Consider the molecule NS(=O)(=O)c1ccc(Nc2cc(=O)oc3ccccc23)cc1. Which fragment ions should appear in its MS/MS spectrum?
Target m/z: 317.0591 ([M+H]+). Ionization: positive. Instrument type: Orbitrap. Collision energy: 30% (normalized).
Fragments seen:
{165.0697, 3}
{192.0804, 4} "C14H10N+"
{208.0755, 13} "C14H10NO+"
{236.0703, 100} "C15H10NO2+"
{252.0653, 46}
{254.0809, 4}
{300.0322, 43} "C15H10NO4S+"
{317.0585, 22} "C15H13N2O4S+"
